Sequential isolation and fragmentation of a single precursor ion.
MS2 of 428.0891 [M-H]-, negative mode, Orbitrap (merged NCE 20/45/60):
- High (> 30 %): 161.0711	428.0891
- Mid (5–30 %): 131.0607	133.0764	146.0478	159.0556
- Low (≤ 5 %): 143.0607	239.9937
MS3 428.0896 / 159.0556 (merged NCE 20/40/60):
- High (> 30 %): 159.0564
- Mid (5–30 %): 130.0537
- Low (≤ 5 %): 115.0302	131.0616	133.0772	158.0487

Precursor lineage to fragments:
C18H17F3N3O4S-, minus C9H10F3NO3S gives C9H7N2O-
Neutral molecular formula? C18H18F3N3O4S
Resolved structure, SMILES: Cc1nn(CCNS(=O)(=O)c2ccc(OC(F)(F)F)cc2)c(C)c1-c1ccco1
